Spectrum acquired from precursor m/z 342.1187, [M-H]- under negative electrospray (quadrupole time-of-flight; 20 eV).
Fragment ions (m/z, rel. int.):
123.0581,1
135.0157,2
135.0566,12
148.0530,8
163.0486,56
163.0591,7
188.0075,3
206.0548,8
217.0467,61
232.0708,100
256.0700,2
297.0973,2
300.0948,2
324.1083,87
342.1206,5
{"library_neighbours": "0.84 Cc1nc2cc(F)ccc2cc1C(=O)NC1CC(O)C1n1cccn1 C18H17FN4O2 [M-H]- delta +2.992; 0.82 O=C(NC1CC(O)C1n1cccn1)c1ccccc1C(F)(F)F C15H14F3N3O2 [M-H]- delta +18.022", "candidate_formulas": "C14H16F3N5O2 (+1.1 ppm), C13H23F2NO5S (-1.5 ppm), C15H21NO8 (-2.2 ppm), C10H18N9O3P (-3.0 ppm); 60 CHNOPSFCl formulas within 10 ppm", "formula": "C14H16F3N5O2", "rdbe": "8", "groups": "amide; alcohol; pyrazole; trifluoromethyl", "smiles": "CCn1cc(C(=O)NC2CC(O)C2n2cccn2)c(C(F)(F)F)n1"}
